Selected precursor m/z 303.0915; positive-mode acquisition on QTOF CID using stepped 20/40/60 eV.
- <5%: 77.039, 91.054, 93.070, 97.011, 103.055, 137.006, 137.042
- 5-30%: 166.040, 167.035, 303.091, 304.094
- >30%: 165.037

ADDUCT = [M+H]+
CANDIDATE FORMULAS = C14H14N4O2S (+1.6 ppm), C13H19ClN2O2S (-4.5 ppm), C17H16FO2P (-9.8 ppm); 53 CHNOPSFCl formulas within 10 ppm
FORMULA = C14H14N4O2S
PRECURSOR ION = C14H15N4O2S+
GROUPS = thiophene
SMILES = Cc1nc(Cc2noc(-c3cc4c(s3)CCCC4)n2)no1
NAME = 3-[(5-methyl-1,2,4-oxadiazol-3-yl)methyl]-5-(4,5,6,7-tetrahydro-1-benzothiophen-2-yl)-1,2,4-oxadiazole
